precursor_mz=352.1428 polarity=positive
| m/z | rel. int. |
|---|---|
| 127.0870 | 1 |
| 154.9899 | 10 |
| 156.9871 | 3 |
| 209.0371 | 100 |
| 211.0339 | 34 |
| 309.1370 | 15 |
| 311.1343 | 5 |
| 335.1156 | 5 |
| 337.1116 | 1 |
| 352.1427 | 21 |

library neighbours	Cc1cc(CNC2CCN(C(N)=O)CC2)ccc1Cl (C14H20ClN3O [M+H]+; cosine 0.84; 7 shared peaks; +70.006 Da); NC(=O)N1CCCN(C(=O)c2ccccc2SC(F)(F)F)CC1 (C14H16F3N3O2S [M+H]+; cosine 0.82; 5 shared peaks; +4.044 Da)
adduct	[M+H]+
candidate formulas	C17H22ClN3O3 (+1.6 ppm), C16H22N3O4P (+2.1 ppm), C13H20F3N5OS (+4.2 ppm), C23H17N3O (-4.7 ppm), C13H26N3O4PS (-7.5 ppm); 68 CHNOPSFCl formulas within 10 ppm
formula	C17H22ClN3O3
fragments	309.1370 C16H22ClN2O2+, 209.0371 C11H10ClO2+, 154.9899 C7H4ClO2+
groups	amide; urea; benzene ring; aryl chloride
smiles	c1c(OC2CCC2)ccc(C(=O)N2CCCN(C(N)=O)CC2)c1Cl
name	4-(2-chloro-4-cyclobutoxybenzoyl)-1,4-diazepane-1-carboxamide
instrument	Bruker timsTOF Pro 2
collision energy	20 eV
ccs	182.9
